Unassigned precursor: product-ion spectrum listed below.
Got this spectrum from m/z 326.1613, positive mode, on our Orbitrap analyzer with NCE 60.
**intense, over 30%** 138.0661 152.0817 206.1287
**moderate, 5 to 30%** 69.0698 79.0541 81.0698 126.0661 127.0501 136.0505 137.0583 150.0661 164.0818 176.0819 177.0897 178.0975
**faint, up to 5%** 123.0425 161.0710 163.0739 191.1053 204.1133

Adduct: [M+H]+
Neutral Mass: 325.1539
Precursor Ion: C17H20N5O2+
Fragments: 206.1287 C11H16N3O+; 178.0975 C9H12N3O+; 177.0897 C9H11N3O+; 176.0819 C9H10N3O+; 164.0818 C8H10N3O+; 152.0817 C7H10N3O+; 138.0661 C6H8N3O+; 126.0661 C5H8N3O+
Formula: C17H19N5O2
Rdbe: 11
Groups: methoxy; aniline nitrogen; nitrile; pyridine; piperidine; pyrimidine
Smiles: COc1cnc(N2CCC(COc3cc(C#N)ccn3)CC2)nc1
